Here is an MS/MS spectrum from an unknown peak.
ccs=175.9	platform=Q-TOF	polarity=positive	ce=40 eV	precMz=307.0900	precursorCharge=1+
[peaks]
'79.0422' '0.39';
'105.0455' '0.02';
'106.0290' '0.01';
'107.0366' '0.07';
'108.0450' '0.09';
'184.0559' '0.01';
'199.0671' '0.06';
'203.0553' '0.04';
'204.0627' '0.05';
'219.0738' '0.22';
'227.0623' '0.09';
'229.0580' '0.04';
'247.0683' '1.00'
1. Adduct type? [M+H]+
2. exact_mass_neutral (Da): 306.0816
3. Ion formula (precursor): C15H13F2N2O3+
4. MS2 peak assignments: 247.0683 C13H9F2N2O+; 229.0580 C13H7F2N2+; 219.0738 C12H9F2N2+; 199.0671 C12H8FN2+; 107.0366 C6H5NO+
5. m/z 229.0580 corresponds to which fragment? C13H7F2N2+
6. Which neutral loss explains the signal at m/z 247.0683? C2H4O2
7. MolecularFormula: C15H12F2N2O3
8. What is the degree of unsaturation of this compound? 10
9. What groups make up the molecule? ester; amide; methoxy; benzene ring; pyridine; aryl fluoride
10. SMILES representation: COC(=O)C(NC(=O)c1ccncc1)c1cc(F)ccc1F
11. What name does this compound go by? methyl 2-(2,5-difluorophenyl)-2-[(pyridin-4-yl)formamido]acetate
